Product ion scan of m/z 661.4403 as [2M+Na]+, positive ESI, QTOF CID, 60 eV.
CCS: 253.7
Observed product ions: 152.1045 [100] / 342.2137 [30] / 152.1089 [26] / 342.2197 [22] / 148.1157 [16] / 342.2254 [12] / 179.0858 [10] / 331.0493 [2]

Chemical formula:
C18H29N3O2
Key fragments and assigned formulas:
152.1089 C9H14NO+; 152.1045 C7H15NNaO+
Top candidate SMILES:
Cc1ccc(CNC(=O)N2CCCC2C(C)(C)O)c(N(C)C)c1
